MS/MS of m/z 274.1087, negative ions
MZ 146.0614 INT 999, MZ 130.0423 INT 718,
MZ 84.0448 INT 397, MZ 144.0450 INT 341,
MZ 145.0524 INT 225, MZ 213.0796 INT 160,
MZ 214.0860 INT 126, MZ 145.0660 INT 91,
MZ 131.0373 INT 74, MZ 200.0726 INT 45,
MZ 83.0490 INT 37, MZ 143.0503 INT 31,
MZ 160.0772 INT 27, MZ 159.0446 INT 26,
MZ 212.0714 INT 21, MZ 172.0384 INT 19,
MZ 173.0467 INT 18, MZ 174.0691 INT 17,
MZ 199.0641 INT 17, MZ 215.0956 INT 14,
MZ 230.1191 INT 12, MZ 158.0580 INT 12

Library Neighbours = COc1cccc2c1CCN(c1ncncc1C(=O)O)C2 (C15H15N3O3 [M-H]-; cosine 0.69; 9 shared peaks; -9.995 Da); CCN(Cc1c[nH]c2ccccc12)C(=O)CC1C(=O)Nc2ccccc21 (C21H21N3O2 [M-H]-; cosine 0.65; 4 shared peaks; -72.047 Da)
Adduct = [M-H]-
Candidate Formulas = C7H19ClFN5O3 (-0.3 ppm), C15H17NO4 (+0.8 ppm), C16H13N5 (-4.1 ppm), C16H18FNS (+5.7 ppm), C6H16F3N7S (+7.2 ppm); 18 CHNOPSFCl formulas within 10 ppm
Formula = C15H17NO4
Smiles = COc1cccc2c1CCC2NC(=O)C1(C(=O)O)CC1
Instrument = Bruker timsTOF Pro 2
Collision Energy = 40 eV
Ccs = 172.3
